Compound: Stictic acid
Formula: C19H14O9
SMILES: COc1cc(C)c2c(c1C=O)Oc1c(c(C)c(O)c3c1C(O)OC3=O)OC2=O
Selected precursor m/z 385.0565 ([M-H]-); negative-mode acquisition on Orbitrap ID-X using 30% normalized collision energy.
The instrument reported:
mass       rel_int
297.0758   1.00
267.0289   0.56
282.0524   0.48
341.0657   0.45
238.0625   0.27
254.0575   0.26
55.0183    0.17
210.0677   0.15
